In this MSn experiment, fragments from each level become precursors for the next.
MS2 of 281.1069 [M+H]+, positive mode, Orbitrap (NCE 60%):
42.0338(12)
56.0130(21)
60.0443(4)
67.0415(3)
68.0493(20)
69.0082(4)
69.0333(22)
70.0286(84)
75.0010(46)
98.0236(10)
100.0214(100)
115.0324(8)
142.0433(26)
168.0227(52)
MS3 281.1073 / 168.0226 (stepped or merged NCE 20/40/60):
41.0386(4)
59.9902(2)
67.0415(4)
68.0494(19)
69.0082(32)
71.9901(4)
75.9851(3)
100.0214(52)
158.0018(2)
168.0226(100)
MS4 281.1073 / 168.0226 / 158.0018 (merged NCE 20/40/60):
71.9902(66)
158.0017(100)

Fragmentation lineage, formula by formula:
C12H17N4O2S+, minus C6H11NO gives C6H6N3OS+
Question: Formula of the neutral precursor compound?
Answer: C12H16N4O2S
Question: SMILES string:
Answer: O=C(Nc1nc(C2CC2)ns1)N1CCC2(O)CC2C1
Question: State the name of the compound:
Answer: rac-(1R,6R)-N-(3-cyclopropyl-1,2,4-thiadiazol-5-yl)-6-hydroxy-3-azabicyclo[4.1.0]heptane-3-carboxamide
